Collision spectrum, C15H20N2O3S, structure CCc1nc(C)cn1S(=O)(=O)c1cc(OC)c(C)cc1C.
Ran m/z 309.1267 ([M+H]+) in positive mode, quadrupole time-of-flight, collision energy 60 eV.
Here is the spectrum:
- TALL: 77.039 [C6H5+], 91.055 [C7H7+]
- MEDIUM: 79.055, 103.055 [C8H7+], 105.070 [C8H9+], 109.077 [C6H9N2+], 120.057 [C8H8O+], 135.081 [C9H11O+]
Collision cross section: 170.7
